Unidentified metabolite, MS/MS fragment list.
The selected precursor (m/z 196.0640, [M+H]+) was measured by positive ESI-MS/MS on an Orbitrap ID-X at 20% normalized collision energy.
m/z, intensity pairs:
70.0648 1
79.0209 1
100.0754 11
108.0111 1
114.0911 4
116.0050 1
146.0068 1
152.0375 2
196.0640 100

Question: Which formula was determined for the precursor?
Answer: C6H14NO4S+
Question: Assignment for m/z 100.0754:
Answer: C5H10NO+
Question: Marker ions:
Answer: 100.0754 = methylene-morpholinium
Question: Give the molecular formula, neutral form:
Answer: C6H13NO4S
Question: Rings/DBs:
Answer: 1
Question: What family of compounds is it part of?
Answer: Organoheterocyclic compounds > Oxazinanes > Morpholines
Question: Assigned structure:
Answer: O=S(=O)(O)CCN1CCOCC1
Question: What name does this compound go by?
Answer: MES
